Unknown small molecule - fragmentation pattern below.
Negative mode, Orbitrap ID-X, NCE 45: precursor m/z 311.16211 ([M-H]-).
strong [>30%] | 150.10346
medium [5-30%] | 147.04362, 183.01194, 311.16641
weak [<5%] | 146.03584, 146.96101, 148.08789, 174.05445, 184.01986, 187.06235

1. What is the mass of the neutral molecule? 312.1699
2. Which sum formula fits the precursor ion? C16H19N6O-
3. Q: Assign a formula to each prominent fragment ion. 187.06235 C9H7N4O-, 174.05445 C8H6N4O-, 150.10346 C8H12N3-, 148.08789 C8H10N3-, 147.04362 C7H5N3O-, 146.03584 C7H4N3O-
4. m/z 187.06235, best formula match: C9H7N4O-
5. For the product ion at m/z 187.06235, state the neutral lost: C7H12N2
6. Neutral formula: C16H20N6O
7. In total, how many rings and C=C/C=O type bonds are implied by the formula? 10
8. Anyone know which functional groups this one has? methoxy, tertiary amine, pyridine, piperidine, imidazole
9. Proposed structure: COc1ccc2[nH]c(CN3CCC(c4ncc[nH]4)CC3)nc2n1
